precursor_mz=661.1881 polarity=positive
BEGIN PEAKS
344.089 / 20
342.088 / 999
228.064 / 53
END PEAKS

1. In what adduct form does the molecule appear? [2M+Na]+
2. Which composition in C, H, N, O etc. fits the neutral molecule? C15H17N3O3S
3. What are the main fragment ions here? 342.088 C15H17N3NaO3S+, 228.064 C11H11NNaO3+
4. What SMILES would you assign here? CC(Sc1nccn1C)C(=O)Nc1ccc2c(c1)OCCO2
5. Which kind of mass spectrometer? Bruker timsTOF Pro 2
6. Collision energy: 40 eV
7. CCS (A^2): 245.2
